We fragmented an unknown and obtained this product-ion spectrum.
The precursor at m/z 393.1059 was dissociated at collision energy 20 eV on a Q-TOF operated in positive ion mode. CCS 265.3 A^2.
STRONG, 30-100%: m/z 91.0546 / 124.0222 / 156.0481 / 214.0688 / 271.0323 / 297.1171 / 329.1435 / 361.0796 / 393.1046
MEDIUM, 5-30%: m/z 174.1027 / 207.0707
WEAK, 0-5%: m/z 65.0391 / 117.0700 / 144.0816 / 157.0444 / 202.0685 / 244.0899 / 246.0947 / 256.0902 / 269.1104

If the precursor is [M+H]+, then M = 393.1059 - 1.0073 = 392.0986 Da.
188 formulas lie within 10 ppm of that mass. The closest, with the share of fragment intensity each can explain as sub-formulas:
C14H21FN4O4S2 -0.5 ppm, 92%
C12H23F2N2O6PS +1.0 ppm, 98%
C12H15F3N8O2S -1.2 ppm, 100%
C14H18F6N2O2S -1.8 ppm, 91%
C17H20N4O3S2 +2.4 ppm, 100%
Result: C17H20N4O3S2 (+2.4 ppm, RDBE 10). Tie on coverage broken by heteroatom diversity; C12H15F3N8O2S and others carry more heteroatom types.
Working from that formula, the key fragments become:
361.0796 C16H17N4O2S2+, loss of methanol (CH4O)
174.1027 C10H12N3+, loss of C7H9NO3S2
156.0481 C7H10NOS+, loss of C10H11N3O2S
124.0222 C6H6NS+, loss of C11H15N3O3S
91.0546 C7H7+, loss of C10H14N4O3S2; benzyl/tropylium
Suggested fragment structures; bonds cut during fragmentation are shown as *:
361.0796 *C(C)c1nc(CS(=O)(=O)c2nnc(C)n2Cc2ccccc2)cs1
174.1027 *c1nnc(C)n1Cc1ccccc1
156.0481 *Cc1csc(C(C)OC)n1
124.0222 *Cc1csc(C(*)C)n1
The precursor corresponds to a C17H20N4O3S2 species with structure COC(C)c1nc(CS(=O)(=O)c2nnc(C)n2Cc2ccccc2)cs1.
